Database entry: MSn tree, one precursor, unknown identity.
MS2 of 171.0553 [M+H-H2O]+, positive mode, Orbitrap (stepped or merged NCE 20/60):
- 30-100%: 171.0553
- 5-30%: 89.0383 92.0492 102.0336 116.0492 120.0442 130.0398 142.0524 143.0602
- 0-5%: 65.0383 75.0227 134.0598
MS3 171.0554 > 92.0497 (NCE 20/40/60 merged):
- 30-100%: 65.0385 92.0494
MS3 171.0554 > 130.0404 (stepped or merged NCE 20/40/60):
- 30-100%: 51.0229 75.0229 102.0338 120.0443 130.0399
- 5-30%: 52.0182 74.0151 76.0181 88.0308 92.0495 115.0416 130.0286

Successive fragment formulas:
C10H7N2O+ -(CHN2)-> C9H6O+
FORMULA	C10H8N2O2
SMILES	O=C(O)c1ccccc1-c1ncc[nH]1
NAME	2-(1H-imidazol-2-yl)benzoic acid
